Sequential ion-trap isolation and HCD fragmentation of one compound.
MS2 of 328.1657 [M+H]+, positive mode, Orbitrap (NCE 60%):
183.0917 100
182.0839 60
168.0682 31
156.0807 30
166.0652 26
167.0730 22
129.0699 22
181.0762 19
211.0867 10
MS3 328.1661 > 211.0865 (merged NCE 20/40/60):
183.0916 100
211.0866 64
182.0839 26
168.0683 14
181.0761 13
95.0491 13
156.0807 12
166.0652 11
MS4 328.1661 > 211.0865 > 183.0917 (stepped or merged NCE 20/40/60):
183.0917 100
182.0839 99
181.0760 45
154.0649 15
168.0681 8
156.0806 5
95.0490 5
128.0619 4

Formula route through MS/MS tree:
C18H22N3O3+ -(C5H11NO2)-> C13H11N2O+ -(CO)-> C12H11N2+
{"formula": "C18H21N3O3", "smiles": "O=C(NCC1COCCO1)c1cnn(-c2ccccc2)c1C1CC1"}
